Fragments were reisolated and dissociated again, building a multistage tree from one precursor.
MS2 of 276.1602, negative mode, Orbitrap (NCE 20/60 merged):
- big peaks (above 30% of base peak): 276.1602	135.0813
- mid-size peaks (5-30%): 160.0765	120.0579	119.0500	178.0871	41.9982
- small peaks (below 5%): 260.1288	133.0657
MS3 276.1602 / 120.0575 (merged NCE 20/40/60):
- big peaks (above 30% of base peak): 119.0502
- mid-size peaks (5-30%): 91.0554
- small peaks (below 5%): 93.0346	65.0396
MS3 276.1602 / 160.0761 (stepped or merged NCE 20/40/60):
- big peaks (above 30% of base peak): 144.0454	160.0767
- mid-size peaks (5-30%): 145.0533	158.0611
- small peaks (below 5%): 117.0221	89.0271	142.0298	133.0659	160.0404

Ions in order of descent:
C16H22NO3-, minus C8H14NO2 gives C8H8O-
C16H22NO3-, minus C6H12O2 gives C10H10NO-
adduct	[M-H]-
formula	C16H23NO3
smiles	CC(C)c1ccc(C(=O)NC2CCCCC2O)c(O)c1
